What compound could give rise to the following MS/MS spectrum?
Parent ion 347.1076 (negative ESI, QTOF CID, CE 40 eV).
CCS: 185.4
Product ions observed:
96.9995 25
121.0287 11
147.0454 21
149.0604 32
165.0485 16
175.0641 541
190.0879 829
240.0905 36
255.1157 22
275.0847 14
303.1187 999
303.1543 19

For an [M-H]- ion, the uncharged species has mass 347.1076 + 1.0073 = 348.1149 Da.
Accurate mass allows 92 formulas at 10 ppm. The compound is C17H20N2O4S (+1.4 ppm, 9 rings plus double bonds).
Peak-by-peak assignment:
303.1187 C16H19N2O2S-, loss of carbon dioxide (CO2)
190.0879 C11H12NO2-, loss of C6H7NO2S
175.0641 C10H9NO2-, loss of C7H10NO2S
149.0604 C9H9O2-, loss of C8H10N2O2S
Structure: c1(OC)cc(C2CCCN2Cc2nc(C(=O)O)cs2)ccc1OC (C17H20N2O4S).
